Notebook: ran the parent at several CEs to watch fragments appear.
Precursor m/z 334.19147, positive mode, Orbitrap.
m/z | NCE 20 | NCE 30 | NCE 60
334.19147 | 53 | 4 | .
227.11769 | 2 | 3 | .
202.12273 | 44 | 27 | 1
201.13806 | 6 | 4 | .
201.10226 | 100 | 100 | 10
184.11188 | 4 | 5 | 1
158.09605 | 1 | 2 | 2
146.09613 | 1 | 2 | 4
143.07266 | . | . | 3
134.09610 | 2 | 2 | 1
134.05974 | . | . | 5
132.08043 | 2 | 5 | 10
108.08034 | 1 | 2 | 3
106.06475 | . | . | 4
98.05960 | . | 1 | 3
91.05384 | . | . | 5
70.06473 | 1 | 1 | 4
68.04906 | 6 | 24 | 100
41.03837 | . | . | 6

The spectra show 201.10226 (C12H13N2O+) as the strongest signal at low energy, with 68.04906 (C4H6N+) taking its place at high energy.
Determine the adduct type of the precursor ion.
[M+H]+
Write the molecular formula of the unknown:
C21H23N3O
Translate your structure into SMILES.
Cc1ccccc1NC(=O)NCC#CCN1CCc2ccccc2C1
